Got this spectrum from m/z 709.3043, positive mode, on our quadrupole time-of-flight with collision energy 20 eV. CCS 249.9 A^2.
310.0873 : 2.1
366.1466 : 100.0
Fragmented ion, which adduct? [2M+Na]+. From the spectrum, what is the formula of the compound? C15H25N3O4S.
